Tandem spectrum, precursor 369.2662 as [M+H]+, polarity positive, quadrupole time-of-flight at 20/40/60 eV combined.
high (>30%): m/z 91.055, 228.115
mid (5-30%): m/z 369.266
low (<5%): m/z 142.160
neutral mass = 368.2576
formula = C22H32N4O
smiles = CN(C(=O)NCCc1nccn1Cc1ccccc1)C1CCC(C)(C)CC1
name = 3-[2-(1-benzyl-1H-imidazol-2-yl)ethyl]-1-(4,4-dimethylcyclohexyl)-1-methylurea
